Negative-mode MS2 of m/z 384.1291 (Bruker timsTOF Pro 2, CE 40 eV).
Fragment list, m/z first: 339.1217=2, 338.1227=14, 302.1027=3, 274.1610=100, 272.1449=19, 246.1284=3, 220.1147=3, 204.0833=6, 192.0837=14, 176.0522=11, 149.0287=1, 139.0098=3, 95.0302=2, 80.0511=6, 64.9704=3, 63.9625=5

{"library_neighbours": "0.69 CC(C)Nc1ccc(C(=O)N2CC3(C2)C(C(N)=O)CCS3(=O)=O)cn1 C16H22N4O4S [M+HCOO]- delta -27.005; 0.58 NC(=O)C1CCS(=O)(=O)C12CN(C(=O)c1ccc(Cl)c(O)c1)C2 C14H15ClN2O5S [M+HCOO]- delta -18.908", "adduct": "[M+HCOO]-", "neutral_mass": "339.1304", "candidate_formulas": "C17H22FNO3S (+1.3 ppm), C12H17N7O5 (+5.3 ppm), C10H19F2N7O2S (+5.9 ppm), C12H20F3N5OS (-9.3 ppm); 51 CHNOPSFCl formulas within 10 ppm", "formula": "C17H22FNO3S", "precursor_ion": "C18H23FNO5S-", "fragments": "338.1227 C17H21FNO3S-; 274.1610 C17H21FNO-; 272.1449 C17H19FNO-; 204.0833 C12H11FNO-; 192.0837 C11H11FNO-; 176.0522 C10H7FNO-; 80.0511 C5H6N-; 63.9625 O2S-", "groups": "amide, sulfone, benzene ring, aryl fluoride", "smiles": "O=C(CC1CCS(=O)(=O)C1)NC(c1ccc(F)cc1)C1CCC1"}
